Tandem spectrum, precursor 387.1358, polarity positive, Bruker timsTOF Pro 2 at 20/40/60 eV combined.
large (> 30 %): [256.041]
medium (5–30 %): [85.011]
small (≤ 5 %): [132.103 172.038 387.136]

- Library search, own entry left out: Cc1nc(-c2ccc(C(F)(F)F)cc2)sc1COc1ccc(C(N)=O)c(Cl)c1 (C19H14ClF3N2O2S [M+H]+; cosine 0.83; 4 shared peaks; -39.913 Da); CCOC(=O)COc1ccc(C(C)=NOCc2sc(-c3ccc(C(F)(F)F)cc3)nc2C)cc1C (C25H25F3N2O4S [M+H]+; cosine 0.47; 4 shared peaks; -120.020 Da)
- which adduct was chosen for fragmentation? [M+H]+
- Identify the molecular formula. C18H21F3N2O2S
- Write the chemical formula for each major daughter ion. 256.041 C12H9F3NS+
- Structural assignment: COC1CC(CO)N(Cc2sc(-c3ccc(C(F)(F)F)cc3)nc2C)C1
- State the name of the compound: [(2S,4S)-4-methoxy-1-({4-methyl-2-[4-(trifluoromethyl)phenyl]-1,3-thiazol-5-yl}methyl)pyrrolidin-2-yl]methanol
